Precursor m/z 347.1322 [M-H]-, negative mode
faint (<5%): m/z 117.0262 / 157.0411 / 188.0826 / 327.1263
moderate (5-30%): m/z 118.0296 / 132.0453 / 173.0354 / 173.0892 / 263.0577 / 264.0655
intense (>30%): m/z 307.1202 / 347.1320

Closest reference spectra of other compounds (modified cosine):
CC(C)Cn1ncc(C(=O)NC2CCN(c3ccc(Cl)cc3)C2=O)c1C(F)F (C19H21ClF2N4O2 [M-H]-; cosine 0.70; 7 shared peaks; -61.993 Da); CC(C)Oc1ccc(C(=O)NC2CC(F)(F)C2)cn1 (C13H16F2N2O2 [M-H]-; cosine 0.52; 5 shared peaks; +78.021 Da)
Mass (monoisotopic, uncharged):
348.1398
What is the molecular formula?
C17H18F2N4O2
For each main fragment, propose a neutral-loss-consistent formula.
307.1202 C17H15N4O2-; 263.0577 C14H7N4O2-; 173.0892 C8H11F2N2-; 173.0354 C9H5N2O2-; 132.0453 C8H6NO-; 118.0296 C7H4NO-
SMILES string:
CC(C)Cn1ncc(C(=O)NCc2nc3ccccc3o2)c1C(F)F
Instrument:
Bruker timsTOF Pro 2
Collision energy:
20 eV
Collision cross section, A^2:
198.8
